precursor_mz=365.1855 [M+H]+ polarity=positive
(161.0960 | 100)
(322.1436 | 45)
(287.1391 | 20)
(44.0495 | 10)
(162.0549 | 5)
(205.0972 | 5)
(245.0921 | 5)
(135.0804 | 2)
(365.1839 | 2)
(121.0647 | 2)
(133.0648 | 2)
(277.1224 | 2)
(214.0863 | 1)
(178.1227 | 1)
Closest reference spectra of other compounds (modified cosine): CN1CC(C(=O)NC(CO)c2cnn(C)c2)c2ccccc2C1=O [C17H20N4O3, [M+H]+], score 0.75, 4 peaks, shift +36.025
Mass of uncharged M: 364.1787
Formulas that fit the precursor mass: C19H28ClF3O (+0.4 ppm), C22H24N2O3 (-1.3 ppm), C15H29FN4OS2 (+4.2 ppm); 30 CHNOPSFCl formulas within 5 ppm
Formula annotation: C22H24N2O3
Functional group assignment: amide, lactam, methoxy, benzene ring
Proposed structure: COc1ccccc1C1(CNC(=O)C2CN(C)C(=O)c3ccccc32)CC1
Which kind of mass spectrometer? Orbitrap ID-X
Energy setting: NCE 20
